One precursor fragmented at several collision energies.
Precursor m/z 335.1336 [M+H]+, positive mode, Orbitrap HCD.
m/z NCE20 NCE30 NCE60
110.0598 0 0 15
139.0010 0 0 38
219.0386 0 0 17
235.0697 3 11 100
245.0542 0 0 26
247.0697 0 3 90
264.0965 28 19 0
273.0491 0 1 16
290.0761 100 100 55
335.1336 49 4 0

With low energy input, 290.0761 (C14H13FN3OS+) is the prominent product ion; with high energy input, 235.0697 (C12H12FN2S+) is.
Fragment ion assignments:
290.0761 C14H13FN3OS+, 273.0491 C14H10FN2OS+, 264.0965 C13H15FN3S+, 247.0697 C13H12FN2S+, 245.0542 C13H10FN2S+, 235.0697 C12H12FN2S+, 219.0386 C11H8FN2S+, 110.0598 C6H8NO+
So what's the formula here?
C16H19FN4OS
Can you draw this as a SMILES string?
CCNC(=O)N1CCCC(c2nnc(-c3ccccc3F)s2)C1
